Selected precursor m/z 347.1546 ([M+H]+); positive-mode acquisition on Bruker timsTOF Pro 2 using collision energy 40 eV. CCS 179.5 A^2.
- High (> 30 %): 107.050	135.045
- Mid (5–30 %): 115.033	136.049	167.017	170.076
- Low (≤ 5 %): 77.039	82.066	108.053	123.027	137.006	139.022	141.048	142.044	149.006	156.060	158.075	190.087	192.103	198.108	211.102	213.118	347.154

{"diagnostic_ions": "77.039 = phenyl", "formula": "C17H22N4O2S", "smiles": "CCc1nsc(N2CCCN(Cc3ccc(C(=O)O)cc3)CC2)n1"}
